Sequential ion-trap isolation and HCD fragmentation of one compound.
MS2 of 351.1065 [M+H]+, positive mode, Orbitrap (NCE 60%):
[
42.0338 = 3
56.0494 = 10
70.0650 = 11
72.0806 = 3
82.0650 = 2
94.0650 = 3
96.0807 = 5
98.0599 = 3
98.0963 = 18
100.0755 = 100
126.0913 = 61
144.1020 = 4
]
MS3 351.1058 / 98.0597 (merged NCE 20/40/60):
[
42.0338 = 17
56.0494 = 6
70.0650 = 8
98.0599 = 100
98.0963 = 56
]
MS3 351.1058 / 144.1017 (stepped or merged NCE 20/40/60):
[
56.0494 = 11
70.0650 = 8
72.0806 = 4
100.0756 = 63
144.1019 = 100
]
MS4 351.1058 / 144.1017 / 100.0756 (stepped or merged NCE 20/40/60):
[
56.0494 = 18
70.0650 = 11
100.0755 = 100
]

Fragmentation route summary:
C11H20N4O7P+, minus C6H12N3O6P gives C5H8NO+
C11H20N4O7P+, minus C4H6N3O5P gives C7H14NO2+, minus C2H4O gives C5H10NO+
What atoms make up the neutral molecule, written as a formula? C11H19N4O7P. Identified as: Dextrorotation nimorazole phosphate ester. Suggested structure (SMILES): c1nc(C)n(CC(CN2CCOCC2)OP(=O)(O)O)c1[N+](=O)[O-].
